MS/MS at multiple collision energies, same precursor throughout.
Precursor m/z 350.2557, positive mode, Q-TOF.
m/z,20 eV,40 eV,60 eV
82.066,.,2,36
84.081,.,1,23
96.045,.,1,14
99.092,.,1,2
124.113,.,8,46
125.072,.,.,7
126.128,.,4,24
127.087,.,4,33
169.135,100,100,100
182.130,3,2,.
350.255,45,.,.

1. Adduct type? [M+H]+
2. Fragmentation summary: 169.135 C9H17N2O+, 127.087 C6H11N2O+, 126.128 C8H16N+, 124.113 C8H14N+, 96.045 C5H6NO+, 84.081 C5H10N+, 82.066 C5H8N+
3. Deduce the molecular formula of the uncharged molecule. C18H31N5O2
4. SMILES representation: CCCN1CCC(CNC(=O)N2CCN(Cc3cc(C)no3)CC2)C1
